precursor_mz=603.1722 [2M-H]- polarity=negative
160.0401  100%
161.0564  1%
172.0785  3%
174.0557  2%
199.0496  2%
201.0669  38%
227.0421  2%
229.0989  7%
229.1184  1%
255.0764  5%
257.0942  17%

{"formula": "C15H14N2O5", "smiles": "CN1C(=O)c2ccc(C(=O)N3CCCC3C(=O)O)cc2C1=O", "instrument": "Bruker timsTOF Pro 2", "collision_energy": "60 eV", "ccs": "228.1"}
